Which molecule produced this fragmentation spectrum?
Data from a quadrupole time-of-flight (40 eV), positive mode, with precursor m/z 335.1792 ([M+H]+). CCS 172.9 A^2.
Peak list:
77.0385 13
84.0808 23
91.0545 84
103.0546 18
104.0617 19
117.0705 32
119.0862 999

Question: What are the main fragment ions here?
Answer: 119.0862 C9H11+, 117.0705 C9H9+, 91.0545 C7H7+
Question: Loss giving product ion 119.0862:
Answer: C9H16N2O2S
Question: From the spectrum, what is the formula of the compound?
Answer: C18H26N2O2S
Question: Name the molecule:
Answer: N-[1-(2-{[(2,5-dimethylphenyl)methyl]sulfanyl}acetyl)piperidin-3-yl]acetamide
Question: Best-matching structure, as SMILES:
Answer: O=C(CSCc1cc(C)ccc1C)N1CCCC(NC(C)=O)C1
